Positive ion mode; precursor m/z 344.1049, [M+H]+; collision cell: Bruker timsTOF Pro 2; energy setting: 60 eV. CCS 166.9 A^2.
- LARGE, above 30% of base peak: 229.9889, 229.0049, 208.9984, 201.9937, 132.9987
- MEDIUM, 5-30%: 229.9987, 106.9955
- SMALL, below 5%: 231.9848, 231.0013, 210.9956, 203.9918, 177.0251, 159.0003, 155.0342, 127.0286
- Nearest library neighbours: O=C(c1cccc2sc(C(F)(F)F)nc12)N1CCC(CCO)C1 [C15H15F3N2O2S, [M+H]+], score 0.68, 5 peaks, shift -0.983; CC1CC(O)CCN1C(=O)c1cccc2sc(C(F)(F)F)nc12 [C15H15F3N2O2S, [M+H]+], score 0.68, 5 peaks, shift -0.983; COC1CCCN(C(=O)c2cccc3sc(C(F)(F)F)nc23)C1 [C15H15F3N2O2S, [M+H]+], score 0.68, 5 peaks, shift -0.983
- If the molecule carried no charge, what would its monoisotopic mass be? 343.0966
- Formulas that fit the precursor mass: C17H14FN3O4 (+2.3 ppm), C15H16F3N3OS (+2.9 ppm), C9H19ClFN7O2S (-5.0 ppm); 81 CHNOPSFCl formulas within 10 ppm
- Which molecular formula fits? C15H16F3N3OS
- SMILES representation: CC1(C)CN(C(=O)c2cccc3sc(C(F)(F)F)nc23)CCN1
